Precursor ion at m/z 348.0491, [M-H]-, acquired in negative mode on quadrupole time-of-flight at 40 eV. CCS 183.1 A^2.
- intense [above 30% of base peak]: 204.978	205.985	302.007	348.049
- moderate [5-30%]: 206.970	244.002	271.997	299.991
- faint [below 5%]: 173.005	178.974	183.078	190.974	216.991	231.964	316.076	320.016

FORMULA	C15H15N3O3S2
RDBE	10
SMILES	CCOC1(C(=O)Nc2nc3ccc4scnc4c3s2)CCOC1
